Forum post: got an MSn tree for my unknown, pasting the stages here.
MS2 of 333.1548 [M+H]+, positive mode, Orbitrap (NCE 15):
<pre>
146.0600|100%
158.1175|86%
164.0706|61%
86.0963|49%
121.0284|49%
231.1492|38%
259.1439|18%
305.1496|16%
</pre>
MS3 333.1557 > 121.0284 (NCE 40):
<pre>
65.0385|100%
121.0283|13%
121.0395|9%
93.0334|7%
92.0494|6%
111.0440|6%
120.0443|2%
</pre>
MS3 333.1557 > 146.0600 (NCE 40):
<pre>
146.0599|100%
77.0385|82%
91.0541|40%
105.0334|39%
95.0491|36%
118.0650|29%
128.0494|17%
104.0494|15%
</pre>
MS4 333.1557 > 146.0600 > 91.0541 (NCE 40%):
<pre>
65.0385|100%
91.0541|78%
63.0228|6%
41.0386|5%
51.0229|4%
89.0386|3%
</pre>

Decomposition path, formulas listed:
C16H21N4O4+ -(C9H16N4O2)-> C7H5O2+
1. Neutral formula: C16H20N4O4
2. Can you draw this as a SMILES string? CC(C)CC(NC(=O)C(C)n1nnc2ccccc2c1=O)C(=O)O
